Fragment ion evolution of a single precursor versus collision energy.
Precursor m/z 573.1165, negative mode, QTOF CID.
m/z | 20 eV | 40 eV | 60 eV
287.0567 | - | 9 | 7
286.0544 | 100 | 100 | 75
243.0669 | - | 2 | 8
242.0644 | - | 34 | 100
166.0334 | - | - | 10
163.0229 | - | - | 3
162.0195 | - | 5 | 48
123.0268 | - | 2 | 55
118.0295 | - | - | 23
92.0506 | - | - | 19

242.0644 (C14H12NOS-) becomes the base peak at high energy, while 286.0544 (C15H12NO3S-) holds that role at low energy.
{"adduct": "[2M-H]-", "fragments": "286.0544 C15H12NO3S-, 242.0644 C14H12NOS-, 162.0195 C8H4NO3-, 123.0268 C7H7S-, 118.0295 C7H4NO-, 92.0506 C6H6N-", "formula": "C15H13NO3S", "name": "3-{4H,5H,6H-cyclopenta[b]thiophene-2-amido}benzoic acid", "smiles": "O=C(O)c1cccc(NC(=O)c2cc3c(s2)CCC3)c1"}
